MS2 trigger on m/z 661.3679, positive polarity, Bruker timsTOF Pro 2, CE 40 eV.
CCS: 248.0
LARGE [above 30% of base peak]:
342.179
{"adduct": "[2M+Na]+", "neutral_mass": "319.1896", "formula": "C17H25N3O3", "fragments": "342.179 C17H25N3NaO3+", "rdbe": "7"}
